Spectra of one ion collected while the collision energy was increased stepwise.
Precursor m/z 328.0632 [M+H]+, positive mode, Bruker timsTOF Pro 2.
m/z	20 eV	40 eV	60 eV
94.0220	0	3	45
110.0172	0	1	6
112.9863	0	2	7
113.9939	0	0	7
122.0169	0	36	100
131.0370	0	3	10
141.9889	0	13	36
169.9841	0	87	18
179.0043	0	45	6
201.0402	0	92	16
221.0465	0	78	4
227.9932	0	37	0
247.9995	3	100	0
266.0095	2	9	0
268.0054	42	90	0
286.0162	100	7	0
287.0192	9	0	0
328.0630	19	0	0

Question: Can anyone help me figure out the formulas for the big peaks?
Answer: 286.0162 C9H8F4NO3S+, 268.0054 C9H6F4NO2S+
Question: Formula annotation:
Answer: C12H13F4NO3S
Question: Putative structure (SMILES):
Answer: CC(C)S(=O)(=O)c1ccc(F)c(C(=O)NCC(F)(F)F)c1
Question: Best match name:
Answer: 2-fluoro-5-(propane-2-sulfonyl)-N-(2,2,2-trifluoroethyl)benzamide
